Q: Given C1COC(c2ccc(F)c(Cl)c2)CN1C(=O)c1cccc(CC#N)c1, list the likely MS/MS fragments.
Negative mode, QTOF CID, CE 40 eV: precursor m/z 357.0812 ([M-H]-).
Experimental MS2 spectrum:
# MAJOR [over 30%]
116.0505 [C8H6N-] / 160.0409 [C9H6NO2-] / 171.0037 [C8H5ClFO-]
# MODERATE [5 to 30%]
185.0706 [C11H9N2O-] / 229.0777
CCS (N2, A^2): 205.1
